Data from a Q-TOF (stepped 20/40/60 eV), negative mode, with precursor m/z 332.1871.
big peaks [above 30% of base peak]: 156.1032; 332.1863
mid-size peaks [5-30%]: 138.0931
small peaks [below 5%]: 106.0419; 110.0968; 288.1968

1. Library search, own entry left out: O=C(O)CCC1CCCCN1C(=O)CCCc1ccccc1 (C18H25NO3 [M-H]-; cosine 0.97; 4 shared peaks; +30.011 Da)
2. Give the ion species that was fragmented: [M-H]-
3. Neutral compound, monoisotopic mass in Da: 333.1940
4. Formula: C19H27NO4
5. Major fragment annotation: 156.1032 C8H14NO2-, 138.0931 C8H12NO-
6. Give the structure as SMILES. C1CCCN(C(=O)CCCc2ccc(OC)cc2)C1CCC(=O)O
